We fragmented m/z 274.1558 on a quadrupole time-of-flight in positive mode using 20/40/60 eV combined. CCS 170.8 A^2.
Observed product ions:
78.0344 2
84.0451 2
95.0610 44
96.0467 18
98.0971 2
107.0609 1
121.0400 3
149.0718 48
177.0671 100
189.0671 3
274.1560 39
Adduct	[M+H]+
Formula	C15H19N3O2
Smiles	O=C(Nc1ccncc1)C1CC(=O)N(C2CCCC2)C1
